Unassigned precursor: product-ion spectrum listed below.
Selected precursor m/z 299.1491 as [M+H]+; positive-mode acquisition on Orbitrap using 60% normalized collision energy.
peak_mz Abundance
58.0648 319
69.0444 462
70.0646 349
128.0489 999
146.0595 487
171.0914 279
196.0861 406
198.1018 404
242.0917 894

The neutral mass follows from [M+H]+ as 299.1491 - 1.0073 = 298.1418 Da.
5 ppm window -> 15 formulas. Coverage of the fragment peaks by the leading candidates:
C9H15FN10O +1.3 ppm, 75%
C16H18N4O2 -3.9 ppm, 94%
C14H17F3N4 +4.3 ppm, 46%
C8H20ClFN8O -4.8 ppm, 55%
Record: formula C16H18N4O2; mass accuracy -3.9 ppm; RDBE 10; chosen by fragment support.
Fragment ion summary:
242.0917 C13H12N3O2+, loss of C3H7N
198.1018 C12H12N3+, loss of C4H7NO2
196.0861 C12H10N3+, loss of C4H9NO2
70.0646 C4H8N+, loss of C12H11N3O2
69.0444 C3H5N2+, loss of C13H14N2O2
58.0648 C3H8N+, loss of C13H11N3O2
The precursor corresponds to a C16H18N4O2 species with structure CN1CCN(c2nc(C(=O)O)cc(-c3ccccc3)n2)CC1.
